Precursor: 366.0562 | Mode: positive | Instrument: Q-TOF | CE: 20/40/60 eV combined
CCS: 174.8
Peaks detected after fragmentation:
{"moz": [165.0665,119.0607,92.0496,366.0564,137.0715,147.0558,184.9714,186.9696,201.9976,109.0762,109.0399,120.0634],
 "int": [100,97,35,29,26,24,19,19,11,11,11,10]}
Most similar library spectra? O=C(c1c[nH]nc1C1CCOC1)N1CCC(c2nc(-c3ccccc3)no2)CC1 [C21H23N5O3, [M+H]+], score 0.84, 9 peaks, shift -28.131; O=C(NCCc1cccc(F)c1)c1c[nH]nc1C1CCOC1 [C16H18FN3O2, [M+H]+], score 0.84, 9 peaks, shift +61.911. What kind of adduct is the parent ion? [M+H]+. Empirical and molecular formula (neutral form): C14H16BrN5O2. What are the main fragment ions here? 165.0665 C8H9N2O2+; 147.0558 C8H7N2O+; 137.0715 C7H9N2O+; 119.0607 C7H7N2+; 92.0496 C6H6N+. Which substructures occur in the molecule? amide, pyrazole, pyrimidine, aryl bromide. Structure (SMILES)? c1(C(=O)NC(C)c2ncc(Br)cn2)c[nH]nc1C1CCOC1.
